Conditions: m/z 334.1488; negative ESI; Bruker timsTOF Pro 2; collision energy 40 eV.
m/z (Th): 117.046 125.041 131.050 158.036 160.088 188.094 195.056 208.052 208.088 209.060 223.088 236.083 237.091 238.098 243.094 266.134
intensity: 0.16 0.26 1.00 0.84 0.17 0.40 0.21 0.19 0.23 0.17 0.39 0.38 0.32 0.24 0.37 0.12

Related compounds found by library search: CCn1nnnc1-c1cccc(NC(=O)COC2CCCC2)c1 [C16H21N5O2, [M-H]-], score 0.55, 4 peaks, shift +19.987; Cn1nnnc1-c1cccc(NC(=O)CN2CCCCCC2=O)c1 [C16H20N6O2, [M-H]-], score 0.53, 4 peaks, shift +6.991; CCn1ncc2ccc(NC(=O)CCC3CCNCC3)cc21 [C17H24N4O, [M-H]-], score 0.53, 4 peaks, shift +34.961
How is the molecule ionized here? [M-H]-
Formula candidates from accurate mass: C16H19F2N5O (+0.9 ppm), C13H20F3N5O2 (-2.5 ppm), C14H27ClN3O2P (+9.4 ppm); 38 CHNOPSFCl formulas within 10 ppm
What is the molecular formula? C16H19F2N5O
Identify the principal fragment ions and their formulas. 188.094 C9H10N5-, 131.050 C9H7O-, 125.041 C7H6FO-
Anyone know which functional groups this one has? amide, benzene ring
Please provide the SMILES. C(C(=O)Nc1cccc(-c2nnnn2CC)c1)C1CCCC1(F)F
What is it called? 2-(2,2-difluorocyclopentyl)-N-[3-(1-ethyl-1H-1,2,3,4-tetrazol-5-yl)phenyl]acetamide
